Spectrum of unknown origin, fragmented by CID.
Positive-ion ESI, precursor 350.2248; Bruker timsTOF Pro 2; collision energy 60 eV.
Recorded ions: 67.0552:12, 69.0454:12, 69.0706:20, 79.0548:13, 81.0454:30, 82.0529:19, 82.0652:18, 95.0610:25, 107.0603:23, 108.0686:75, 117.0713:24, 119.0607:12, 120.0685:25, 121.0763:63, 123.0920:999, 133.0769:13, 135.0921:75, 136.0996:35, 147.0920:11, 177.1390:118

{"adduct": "[M+H]+", "formula": "C19H28FN3O2", "smiles": "CC1(C)CN(C(=O)C2(CF)CCOCC2)C1c1nccn1CC1CC1"}
